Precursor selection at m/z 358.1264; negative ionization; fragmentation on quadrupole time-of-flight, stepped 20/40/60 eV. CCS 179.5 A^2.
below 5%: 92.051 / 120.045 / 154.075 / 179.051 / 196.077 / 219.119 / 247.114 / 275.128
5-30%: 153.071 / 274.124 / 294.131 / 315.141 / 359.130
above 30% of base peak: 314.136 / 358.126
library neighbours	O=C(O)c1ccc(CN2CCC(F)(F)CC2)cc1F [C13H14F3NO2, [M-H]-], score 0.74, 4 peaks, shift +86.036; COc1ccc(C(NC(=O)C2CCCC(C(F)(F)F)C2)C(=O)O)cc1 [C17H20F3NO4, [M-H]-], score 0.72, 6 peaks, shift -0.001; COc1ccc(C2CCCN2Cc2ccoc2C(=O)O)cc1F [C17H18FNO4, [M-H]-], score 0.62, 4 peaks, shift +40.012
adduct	[M-H]-
formula	C20H19F2NO3
precursor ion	C20H18F2NO3-
fragments	314.136 C19H18F2NO-; 274.124 C19H16NO-; 153.071 C12H9-
smiles	C(NC(=O)c1ccccc1-c1ccccc1C(=O)O)C1C(C)(C)C1(F)F
